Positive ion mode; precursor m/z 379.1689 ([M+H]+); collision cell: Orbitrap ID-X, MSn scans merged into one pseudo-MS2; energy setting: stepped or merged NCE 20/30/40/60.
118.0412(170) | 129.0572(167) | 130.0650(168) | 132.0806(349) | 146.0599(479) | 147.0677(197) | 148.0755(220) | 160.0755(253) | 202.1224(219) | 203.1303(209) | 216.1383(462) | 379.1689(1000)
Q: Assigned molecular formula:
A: C19H26N2O4S
Q: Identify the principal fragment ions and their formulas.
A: 216.1383 C14H18NO+; 160.0755 C10H10NO+; 148.0755 C9H10NO+; 146.0599 C9H8NO+; 132.0806 C9H10N+
Q: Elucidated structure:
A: N(C(=O)COc1cccc2c1ccn2CCC(C)C)C1CCS(=O)(=O)C1
Q: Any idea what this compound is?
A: EiM08-38392
